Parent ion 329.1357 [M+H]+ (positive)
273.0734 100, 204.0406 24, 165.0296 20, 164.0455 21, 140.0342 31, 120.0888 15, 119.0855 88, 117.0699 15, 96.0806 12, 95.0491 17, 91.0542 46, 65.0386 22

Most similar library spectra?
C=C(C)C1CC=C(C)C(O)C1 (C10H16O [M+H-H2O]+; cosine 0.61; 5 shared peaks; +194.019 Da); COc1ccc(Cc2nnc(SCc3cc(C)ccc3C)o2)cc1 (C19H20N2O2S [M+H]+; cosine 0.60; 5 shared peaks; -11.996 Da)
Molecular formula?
C15H16N6O3
Write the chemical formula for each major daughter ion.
273.0734 C11H9N6O3+; 204.0406 C9H6N3O3+
Candidate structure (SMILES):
CC(C)(C)OC(=O)c1ccc(-n2[nH]cc(-n3ccnn3)c2=O)nc1
Proposed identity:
IOX4
MS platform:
Orbitrap ID-X, MSn scans merged into one pseudo-MS2
Energy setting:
stepped or merged NCE 15/20/40/60
